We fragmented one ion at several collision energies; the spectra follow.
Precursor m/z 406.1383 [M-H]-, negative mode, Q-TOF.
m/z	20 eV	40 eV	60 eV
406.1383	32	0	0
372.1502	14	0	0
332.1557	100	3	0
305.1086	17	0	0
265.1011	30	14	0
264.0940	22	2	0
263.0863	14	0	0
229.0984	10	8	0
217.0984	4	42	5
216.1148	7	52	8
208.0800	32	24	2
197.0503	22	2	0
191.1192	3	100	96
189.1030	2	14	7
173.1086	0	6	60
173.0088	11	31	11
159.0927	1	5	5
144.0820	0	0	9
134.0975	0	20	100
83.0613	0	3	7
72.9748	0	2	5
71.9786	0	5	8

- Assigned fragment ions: 265.1011 C13H17N2O2S-, 263.0863 C13H15N2O2S-, 217.0984 C12H13N2O2-, 191.1192 C11H15N2O-, 189.1030 C11H13N2O-, 173.1086 C11H13N2-, 134.0975 C9H12N-
- Candidate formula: C18H25N5O2S2
- Inferred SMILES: Cc1cc(C)c(NC(=O)CNC(=O)CSc2nnc(NC(C)C)s2)c(C)c1
